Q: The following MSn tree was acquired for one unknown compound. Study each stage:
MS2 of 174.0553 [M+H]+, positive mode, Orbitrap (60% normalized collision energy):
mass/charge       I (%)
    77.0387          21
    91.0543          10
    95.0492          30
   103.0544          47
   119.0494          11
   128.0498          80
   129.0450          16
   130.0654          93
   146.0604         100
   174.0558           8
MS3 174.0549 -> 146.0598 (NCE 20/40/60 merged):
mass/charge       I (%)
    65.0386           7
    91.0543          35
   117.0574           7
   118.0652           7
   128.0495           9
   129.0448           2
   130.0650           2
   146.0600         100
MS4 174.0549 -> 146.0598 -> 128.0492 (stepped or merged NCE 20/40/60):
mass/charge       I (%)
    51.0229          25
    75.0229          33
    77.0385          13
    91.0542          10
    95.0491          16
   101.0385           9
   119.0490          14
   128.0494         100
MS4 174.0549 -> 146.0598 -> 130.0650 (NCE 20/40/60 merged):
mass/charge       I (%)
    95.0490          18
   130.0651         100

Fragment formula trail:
C10H8NO2+ -(CO)-> C9H8NO+ -(H2O)-> C9H6N+
C10H8NO2+ -(CO)-> C9H8NO+ -(O)-> C9H8N+
Question: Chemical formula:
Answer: C10H7NO2
Question: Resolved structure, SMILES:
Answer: O=C(O)c1cnc2ccccc2c1
Question: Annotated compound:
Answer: Quinoline-3-carboxylic acid
Question: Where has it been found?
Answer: Portulaca oleracea
